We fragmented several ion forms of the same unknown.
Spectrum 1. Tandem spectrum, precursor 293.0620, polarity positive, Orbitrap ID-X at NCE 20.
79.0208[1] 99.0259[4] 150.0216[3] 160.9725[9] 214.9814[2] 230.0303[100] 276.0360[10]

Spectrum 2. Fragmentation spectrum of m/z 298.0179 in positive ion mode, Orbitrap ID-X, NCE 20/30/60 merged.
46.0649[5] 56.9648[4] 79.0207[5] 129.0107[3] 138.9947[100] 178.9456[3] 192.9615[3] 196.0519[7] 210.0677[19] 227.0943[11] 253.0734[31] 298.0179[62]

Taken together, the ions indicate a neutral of 275.0282 from 293.0620 as [M+NH4]+, 275.0287 from 298.0179 as [M+Na]+.
Question: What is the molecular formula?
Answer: C10H13NO4S2
Question: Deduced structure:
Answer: Cc1ccc(S(=O)(=O)N2CCCC2C(=O)O)s1
